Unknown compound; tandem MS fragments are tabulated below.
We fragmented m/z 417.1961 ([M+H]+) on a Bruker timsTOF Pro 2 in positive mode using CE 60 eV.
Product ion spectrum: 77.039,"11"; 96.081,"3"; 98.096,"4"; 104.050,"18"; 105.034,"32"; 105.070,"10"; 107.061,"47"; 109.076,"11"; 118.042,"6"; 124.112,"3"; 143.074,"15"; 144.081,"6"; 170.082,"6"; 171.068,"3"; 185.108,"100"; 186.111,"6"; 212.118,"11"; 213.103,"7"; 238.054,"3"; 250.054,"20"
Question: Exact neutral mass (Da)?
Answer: 416.1882
Question: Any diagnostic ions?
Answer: 105.034 = benzoyl, 77.039 = phenyl
Question: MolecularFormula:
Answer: C21H28N4O3S
Question: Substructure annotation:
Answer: amide, tertiary amine, benzene ring, pyrrolidine, pyrazole
Question: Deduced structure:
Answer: Cc1cc(C)n(Cc2ccc(C(=O)NC3CS(=O)(=O)CC3N3CCCC3)cc2)n1
